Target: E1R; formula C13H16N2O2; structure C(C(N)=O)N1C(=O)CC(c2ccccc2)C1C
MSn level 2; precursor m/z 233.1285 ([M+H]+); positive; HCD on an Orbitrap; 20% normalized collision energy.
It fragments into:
over 30%: 188.1072 [C12H14NO+]
5 to 30%: 216.1025 [C13H14NO2+]
up to 5%: 56.0494 [C3H6N+],143.0856 [C11H11+],159.0806 [C11H11O+]
